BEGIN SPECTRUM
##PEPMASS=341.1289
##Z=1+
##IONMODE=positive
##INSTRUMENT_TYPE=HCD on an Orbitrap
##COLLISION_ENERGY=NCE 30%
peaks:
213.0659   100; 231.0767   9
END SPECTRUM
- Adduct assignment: [M+H]+
- Which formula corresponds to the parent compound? C22H16N2O2
- Ion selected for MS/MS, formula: C22H17N2O2+
- Predicted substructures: ketone, benzene ring, pyrazole
- Annotated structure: CC(=O)c1nn(-c2ccccc2)cc1C(=O)c1cccc2ccccc12
